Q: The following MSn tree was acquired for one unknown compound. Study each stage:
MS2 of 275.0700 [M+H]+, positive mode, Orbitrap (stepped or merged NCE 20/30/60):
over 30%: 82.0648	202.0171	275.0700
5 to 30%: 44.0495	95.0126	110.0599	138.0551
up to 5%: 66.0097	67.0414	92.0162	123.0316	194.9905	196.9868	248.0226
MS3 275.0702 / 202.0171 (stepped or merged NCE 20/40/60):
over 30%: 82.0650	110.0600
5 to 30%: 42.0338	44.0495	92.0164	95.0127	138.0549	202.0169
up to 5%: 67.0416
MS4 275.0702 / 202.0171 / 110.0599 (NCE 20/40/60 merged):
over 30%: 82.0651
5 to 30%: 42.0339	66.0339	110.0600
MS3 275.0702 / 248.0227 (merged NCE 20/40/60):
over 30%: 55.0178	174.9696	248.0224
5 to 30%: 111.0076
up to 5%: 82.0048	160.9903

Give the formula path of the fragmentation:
C10H15N2O5S+, minus C3H7NO gives C7H8NO4S+, minus CO3S gives C6H8NO+
FORMULA: C10H14N2O5S
SMILES: CN(C)S(=O)(=O)c1ccc(C(=O)N2CC(O)C2)o1
